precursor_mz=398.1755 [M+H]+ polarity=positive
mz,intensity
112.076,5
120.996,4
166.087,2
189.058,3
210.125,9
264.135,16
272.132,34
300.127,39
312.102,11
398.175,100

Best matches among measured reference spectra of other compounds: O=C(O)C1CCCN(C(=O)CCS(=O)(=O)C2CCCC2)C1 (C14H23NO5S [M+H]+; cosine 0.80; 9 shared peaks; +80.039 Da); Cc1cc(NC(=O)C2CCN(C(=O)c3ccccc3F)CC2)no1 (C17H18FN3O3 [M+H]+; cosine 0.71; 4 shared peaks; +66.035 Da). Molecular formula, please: C18H27N3O5S. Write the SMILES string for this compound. C(CS(=O)(=O)C1CCCC1)C(=O)N1CCC(C(=O)Nc2cc(C)on2)CC1. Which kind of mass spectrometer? Bruker timsTOF Pro 2. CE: 20 eV. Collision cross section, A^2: 188.4.
